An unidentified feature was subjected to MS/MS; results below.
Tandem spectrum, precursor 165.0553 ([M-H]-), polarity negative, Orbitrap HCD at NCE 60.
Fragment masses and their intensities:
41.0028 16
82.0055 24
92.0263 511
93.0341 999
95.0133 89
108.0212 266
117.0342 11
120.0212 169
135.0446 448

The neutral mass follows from [M-H]- as 165.0553 + 1.0073 = 166.0626 Da.
Within 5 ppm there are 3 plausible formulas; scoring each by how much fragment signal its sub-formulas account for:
C7H12F2S -1.2 ppm, 0%
C9H10O3 -2.5 ppm, 100%
C4H11ClN4O +2.6 ppm, 82%
For C9H10O3, m/z 117.0342 corresponds to C8H5O-; C4H11ClN4O offers no such fragment.
Formula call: C9H10O3 | -2.5 ppm | RDBE 5
Here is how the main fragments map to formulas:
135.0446 C8H7O2-, loss of formaldehyde (CH2O)
120.0212 C7H4O2-, loss of C2H5O
93.0341 C6H5O-, loss of C3H4O2
92.0263 C6H4O-, loss of C3H5O2
Likely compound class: Organic oxygen compounds / Organooxygen compounds
Spectrum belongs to 3,4'-Dihydroxypropiophenone (C9H10O3); structure given as O=C(CCO)c1ccc(O)cc1.
